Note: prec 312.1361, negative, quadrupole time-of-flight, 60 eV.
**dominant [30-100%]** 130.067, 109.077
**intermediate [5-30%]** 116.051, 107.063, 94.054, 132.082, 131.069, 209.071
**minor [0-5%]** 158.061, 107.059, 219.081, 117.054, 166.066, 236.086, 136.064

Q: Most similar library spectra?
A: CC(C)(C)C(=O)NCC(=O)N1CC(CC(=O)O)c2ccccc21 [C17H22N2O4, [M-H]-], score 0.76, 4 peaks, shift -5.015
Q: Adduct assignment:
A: [M-H]-
Q: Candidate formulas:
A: C17H19N3O3 (+2.3 ppm), C15H21F2N3S (+3.0 ppm), C16H24ClNO3 (-3.5 ppm), C9H23N5O5S (+4.4 ppm), C14H23N3O3S (-8.4 ppm); 35 CHNOPSFCl formulas within 10 ppm
Q: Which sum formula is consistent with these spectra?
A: C17H19N3O3
Q: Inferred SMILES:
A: Cc1nn(C)c(C)c1C(=O)N1CC(CC(=O)O)c2ccccc21
